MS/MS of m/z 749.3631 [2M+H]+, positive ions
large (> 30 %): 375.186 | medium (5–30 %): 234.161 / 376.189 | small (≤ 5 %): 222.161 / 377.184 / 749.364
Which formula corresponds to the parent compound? C19H26N4O2S. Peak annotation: 234.161 C13H20N3O+. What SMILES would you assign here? Cc1cc(C(=O)NCC2CC(=O)N(C(C)(C)C)C2c2cnn(C)c2)cs1. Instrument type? Bruker timsTOF Pro 2. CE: 20 eV. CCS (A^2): 281.0.
